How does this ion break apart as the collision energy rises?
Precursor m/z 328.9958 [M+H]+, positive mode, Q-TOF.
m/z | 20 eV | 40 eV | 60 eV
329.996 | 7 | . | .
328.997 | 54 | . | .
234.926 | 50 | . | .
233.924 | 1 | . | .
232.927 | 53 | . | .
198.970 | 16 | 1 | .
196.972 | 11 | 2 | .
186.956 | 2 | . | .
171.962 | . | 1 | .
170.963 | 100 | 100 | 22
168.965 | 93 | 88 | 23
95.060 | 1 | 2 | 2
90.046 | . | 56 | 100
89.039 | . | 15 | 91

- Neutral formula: C12H13BrN2O2S
- Suggested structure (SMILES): Cc1cc(C)n(S(=O)(=O)c2cc(Br)ccc2C)n1
